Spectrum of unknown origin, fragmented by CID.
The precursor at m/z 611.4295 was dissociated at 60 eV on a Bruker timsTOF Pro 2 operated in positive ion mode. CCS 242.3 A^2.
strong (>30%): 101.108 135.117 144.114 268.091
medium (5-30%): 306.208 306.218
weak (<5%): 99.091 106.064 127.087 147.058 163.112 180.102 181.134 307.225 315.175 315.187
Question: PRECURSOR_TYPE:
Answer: [2M+H]+
Question: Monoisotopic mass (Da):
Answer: 305.2103
Question: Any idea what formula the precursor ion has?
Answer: C34H55N6O4+
Question: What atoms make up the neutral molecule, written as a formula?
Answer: C17H27N3O2
Question: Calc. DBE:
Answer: 6
Question: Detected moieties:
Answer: amide; urea
Question: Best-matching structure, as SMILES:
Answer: NC(=O)N1CCCN(C(=O)C2C3CC4CC(C3)CC2C4)CC1
Question: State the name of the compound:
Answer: 4-(adamantane-2-carbonyl)-1,4-diazepane-1-carboxamide
